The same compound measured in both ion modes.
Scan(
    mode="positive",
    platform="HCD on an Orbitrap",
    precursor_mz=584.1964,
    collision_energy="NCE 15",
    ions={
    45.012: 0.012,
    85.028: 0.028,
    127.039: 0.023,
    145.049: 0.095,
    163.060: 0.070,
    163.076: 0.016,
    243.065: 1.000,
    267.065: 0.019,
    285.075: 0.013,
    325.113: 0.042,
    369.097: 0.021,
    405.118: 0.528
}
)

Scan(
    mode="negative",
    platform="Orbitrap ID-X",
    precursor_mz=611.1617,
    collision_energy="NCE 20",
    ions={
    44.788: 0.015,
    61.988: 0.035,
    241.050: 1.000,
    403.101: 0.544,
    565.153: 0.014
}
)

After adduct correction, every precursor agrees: 566.1626 from 584.1964 as [M+NH4]+, 566.1635 from 611.1617 as [M+HCOO]-.
Molecular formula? C26H30O14. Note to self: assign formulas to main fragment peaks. from the [M+NH4]+ precursor, 405.118 C20H21O9+; 243.065 C14H11O4+; 163.060 C6H11O5+; 145.049 C6H9O4+. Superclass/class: Phenylpropanoids and polyketides > 2-arylbenzofuran flavonoids. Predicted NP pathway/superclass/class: Shikimates and Phenylpropanoids; Isoflavonoids; 2-arylbenzofurans. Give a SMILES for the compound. OCC1OC(Oc2cc(O)cc(-c3cc4ccc(OC5OC(CO)C(O)C(O)C5O)cc4o3)c2)C(O)C(O)C1O. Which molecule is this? Mulberroside F.
